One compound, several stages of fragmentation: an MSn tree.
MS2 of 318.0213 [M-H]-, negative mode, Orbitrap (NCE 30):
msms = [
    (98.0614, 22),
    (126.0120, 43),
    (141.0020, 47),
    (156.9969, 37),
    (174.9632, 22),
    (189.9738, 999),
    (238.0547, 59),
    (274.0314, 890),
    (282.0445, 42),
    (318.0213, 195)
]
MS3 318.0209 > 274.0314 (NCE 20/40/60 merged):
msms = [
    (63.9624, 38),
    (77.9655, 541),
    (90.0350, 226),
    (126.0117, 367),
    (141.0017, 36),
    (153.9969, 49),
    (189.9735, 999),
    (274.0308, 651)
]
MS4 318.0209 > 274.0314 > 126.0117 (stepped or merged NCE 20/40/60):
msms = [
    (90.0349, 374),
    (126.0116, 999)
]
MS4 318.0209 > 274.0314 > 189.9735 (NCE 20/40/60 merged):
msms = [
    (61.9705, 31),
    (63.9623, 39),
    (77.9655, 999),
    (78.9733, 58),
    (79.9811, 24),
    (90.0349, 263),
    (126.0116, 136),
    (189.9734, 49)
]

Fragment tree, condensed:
C12H13ClNO5S- -(CO2)-> C11H13ClNO3S- -(C5H8O)-> C6H5ClNO2S-
Question: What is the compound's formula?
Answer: C12H14ClNO5S
Question: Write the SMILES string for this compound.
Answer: O=C(O)C1(O)CCCN(S(=O)(=O)c2ccccc2Cl)C1
